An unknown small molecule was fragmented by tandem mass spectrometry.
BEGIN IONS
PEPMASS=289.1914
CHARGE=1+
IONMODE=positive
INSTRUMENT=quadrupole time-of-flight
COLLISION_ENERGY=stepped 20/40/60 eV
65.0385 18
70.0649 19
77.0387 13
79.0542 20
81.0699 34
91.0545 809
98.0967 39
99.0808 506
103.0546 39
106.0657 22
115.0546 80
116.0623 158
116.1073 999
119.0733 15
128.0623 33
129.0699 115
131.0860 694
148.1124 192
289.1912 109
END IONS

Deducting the [M+H]+ adduct from the precursor gives 289.1914 - 1.0073 = 288.1841 Da.
Accurate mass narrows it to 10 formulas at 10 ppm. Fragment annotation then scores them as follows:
C17H24N2O2 +1.2 ppm, 100%
C14H25FN2O3 -2.8 ppm, 43%
C10H21FN8O +6.6 ppm, 76%
With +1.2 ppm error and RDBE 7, C17H24N2O2 fits the fragments better than the alternatives.
Fragment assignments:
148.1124 C10H14N+, loss of C7H11NO2
131.0860 C10H11+, loss of C7H14N2O2
129.0699 C10H9+, loss of C7H16N2O2
116.1073 C6H14NO+, loss of C11H11NO
116.0623 C9H8+, loss of C8H17N2O2
115.0546 C9H7+, loss of C8H18N2O2
99.0808 C6H11O+, loss of C11H14N2O
98.0967 C6H12N+, loss of C11H13NO2
91.0545 C7H7+, loss of C10H18N2O2; benzyl/tropylium
Fragmentation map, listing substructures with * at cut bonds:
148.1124 *NC(c1ccccc1)C1CC1
131.0860 *C(c1ccccc1)C1CC1
129.0699 *C(c1ccccc1)C1CC1
116.1073 *NC(C)C1CCCO1
The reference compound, N(C(=O)NC(c1ccccc1)C1CC1)C(C)C1CCCO1, has the formula C17H24N2O2.
